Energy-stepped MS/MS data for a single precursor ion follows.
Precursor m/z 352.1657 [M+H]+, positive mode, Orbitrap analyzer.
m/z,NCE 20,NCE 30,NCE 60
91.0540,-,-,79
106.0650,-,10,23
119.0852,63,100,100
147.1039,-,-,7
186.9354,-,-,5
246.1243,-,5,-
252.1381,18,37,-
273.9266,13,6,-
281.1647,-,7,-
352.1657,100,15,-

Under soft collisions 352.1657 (C20H22N3O3+) leads; under hard collisions 119.0852 (C9H11+) leads.
1. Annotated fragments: 252.1381 C17H18NO+, 119.0852 C9H11+, 106.0650 C7H8N+, 91.0540 C7H7+
2. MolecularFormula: C20H21N3O3
3. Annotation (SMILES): CC(C)(C(=O)Nc1ccc(CC2NC(=O)NC2=O)cc1)c1ccccc1
